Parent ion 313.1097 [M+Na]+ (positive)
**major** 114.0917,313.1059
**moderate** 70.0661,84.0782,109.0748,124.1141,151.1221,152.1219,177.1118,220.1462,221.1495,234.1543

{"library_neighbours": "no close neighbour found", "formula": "C14H18N4OS", "fragments": "114.0917 C6H12NO+; 70.0661 C4H8N+", "rdbe": "8", "name": "4-{2-[(1-phenyl-1H-1,2,4-triazol-3-yl)sulfanyl]ethyl}morpholine", "smiles": "c1ccc(-n2cnc(SCCN3CCOCC3)n2)cc1", "instrument": "Bruker timsTOF Pro 2", "collision_energy": "20/40/60 eV combined", "ccs": "169.2"}
